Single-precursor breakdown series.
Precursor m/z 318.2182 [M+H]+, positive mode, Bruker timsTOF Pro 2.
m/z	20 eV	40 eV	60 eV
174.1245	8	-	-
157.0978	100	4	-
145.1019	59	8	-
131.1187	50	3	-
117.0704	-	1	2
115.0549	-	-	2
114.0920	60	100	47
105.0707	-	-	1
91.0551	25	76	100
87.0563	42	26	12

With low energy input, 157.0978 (C7H13N2O2+) is the prominent product ion; with high energy input, 91.0551 (C7H7+) is.
Determine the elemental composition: C18H27N3O2
Which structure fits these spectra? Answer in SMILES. CC(C)C(=O)NCCNC(=O)NC(c1ccccc1)C1CCC1
